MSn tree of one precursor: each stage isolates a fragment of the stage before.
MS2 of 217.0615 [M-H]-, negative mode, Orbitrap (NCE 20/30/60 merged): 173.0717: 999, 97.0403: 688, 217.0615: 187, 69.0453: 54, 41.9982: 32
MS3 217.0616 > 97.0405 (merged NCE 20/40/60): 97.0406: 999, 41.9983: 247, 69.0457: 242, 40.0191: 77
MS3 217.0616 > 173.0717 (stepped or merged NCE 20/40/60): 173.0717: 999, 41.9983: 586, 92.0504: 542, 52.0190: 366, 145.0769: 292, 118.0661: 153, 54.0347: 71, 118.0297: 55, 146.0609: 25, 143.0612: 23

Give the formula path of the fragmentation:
C11H9N2O3- -(C7H4O2)-> C4H5N2O-
C11H9N2O3- -(CO2)-> C10H9N2O-
1. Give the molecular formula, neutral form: C11H10N2O3
2. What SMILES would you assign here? Cc1c[nH]c(=O)n1-c1cccc(C(=O)O)c1
